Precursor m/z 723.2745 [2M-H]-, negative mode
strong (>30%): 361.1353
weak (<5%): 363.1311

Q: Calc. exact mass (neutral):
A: 362.1413
Q: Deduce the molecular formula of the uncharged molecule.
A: C17H22N4O3S
Q: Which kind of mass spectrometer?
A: Bruker timsTOF Pro 2
Q: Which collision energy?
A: 40 eV
Q: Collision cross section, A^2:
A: 264.5
